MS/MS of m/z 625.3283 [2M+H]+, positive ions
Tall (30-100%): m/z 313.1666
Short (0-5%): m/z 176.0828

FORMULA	C17H20N4O2
FRAGMENTS	313.1666 C17H21N4O2+
SMILES	Cc1noc(C)c1C(C)(C)NC(=O)c1ccc2c(c1)ncn2C
INSTRUMENT	Bruker timsTOF Pro 2
COLLISION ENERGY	20 eV
CCS	241.9
